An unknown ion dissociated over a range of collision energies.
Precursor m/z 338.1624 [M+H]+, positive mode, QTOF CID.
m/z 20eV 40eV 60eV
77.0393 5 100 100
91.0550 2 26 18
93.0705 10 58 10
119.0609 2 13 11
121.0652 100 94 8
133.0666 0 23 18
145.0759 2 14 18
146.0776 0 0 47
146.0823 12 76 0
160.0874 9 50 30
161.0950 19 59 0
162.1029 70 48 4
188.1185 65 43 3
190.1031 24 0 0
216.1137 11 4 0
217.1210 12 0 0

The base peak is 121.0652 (C8H9O+) when the collision energy is low and 77.0393 (C6H5+) when it is high.
Q: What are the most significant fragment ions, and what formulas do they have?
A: 133.0666 C9H9O+; 121.0652 C8H9O+; 93.0705 C7H9+; 91.0550 C7H7+; 77.0393 C6H5+
Q: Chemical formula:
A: C18H19N5O2
Q: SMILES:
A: CCc1nnnn1-c1ccccc1NC(=O)C(C)Oc1ccccc1
